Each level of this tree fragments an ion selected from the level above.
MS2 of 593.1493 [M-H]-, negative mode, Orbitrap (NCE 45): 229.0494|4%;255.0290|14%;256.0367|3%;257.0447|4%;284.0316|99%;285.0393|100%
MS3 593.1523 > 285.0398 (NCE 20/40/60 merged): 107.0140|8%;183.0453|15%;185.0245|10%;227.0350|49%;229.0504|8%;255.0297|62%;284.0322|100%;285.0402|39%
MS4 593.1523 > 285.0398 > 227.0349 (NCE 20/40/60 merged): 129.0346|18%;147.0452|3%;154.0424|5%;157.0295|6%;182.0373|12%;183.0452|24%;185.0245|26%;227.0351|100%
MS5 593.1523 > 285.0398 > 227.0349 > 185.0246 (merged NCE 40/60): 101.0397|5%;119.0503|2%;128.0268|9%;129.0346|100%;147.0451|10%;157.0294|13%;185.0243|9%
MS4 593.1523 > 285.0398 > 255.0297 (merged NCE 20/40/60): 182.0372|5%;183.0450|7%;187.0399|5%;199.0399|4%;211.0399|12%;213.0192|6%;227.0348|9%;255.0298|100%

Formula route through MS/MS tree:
C27H29O15- -(C12H20O9)-> C15H9O6- -(C2H2O2)-> C13H7O4- -(C2H2O)-> C11H5O3-
C27H29O15- -(C12H20O9)-> C15H9O6- -(CH2O)-> C14H7O5-
{"formula": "C27H30O15", "class": "Phenylpropanoids and polyketides > Flavonoids > Flavonoid glycosides", "smiles": "CC1OC(OCC2OC(Oc3c(-c4ccc(O)cc4)oc4cc(O)cc(O)c4c3=O)C(O)C(O)C2O)C(O)C(O)C1O", "name": "Nicotiflorin"}
